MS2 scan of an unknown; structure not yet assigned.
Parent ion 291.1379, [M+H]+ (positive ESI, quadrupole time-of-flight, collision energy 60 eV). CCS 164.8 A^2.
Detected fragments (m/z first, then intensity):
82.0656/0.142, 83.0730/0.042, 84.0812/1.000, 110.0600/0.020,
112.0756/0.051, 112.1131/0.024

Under [M+H]+, neutral M equals 291.1379 - 1.0073 = 290.1306 Da.
Taking C12H22N2O4S from the 28 candidates at 10 ppm (+2.1 ppm error, RDBE 3).
Assign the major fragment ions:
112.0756 C6H10NO+, loss of C6H13NO3S
84.0812 C5H10N+, loss of C7H13NO4S; tetrahydropyridinium (piperidine type)
83.0730 C5H9N+, loss of C7H14NO4S
82.0656 C5H8N+, loss of C7H15NO4S
Fragment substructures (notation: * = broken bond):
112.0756 *C(=O)C1CCCN(*)C1
84.0812 *C1CCCN(*)C1
83.0730 *C1CCCN(*)C1
82.0656 *C1CCCN(*)C1
This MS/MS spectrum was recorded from CCS(=O)(=O)N1CCCC(C(=O)NC2CC(O)C2)C1, which has the formula C12H22N2O4S.
